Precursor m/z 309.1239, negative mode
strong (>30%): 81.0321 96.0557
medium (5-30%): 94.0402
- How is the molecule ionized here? [M+Cl]-
- Possible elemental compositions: C13H18N6O (+1.1 ppm), C11H23N4O2P (-5.0 ppm), C12H23ClN4O (-5.6 ppm); 14 CHNOPSFCl formulas within 10 ppm
- Formula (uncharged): C13H18N6O
- Enter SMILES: n1ccc(NC(=O)NCC2CCn3ccnc3C2)n1C
- MS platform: Bruker timsTOF Pro 2
- CE: 60 eV
- CCS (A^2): 175.0
